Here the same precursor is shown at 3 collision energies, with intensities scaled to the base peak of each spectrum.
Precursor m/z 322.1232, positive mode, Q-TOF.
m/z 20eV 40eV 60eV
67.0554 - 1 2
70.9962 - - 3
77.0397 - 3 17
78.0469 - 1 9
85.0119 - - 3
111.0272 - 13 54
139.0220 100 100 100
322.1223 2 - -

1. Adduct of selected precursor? [M+H]+
2. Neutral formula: C15H19N3O3S
3. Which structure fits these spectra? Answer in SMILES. n1nc(C)oc1C1CC(OC)CN1C(=O)c1cc(C)sc1C
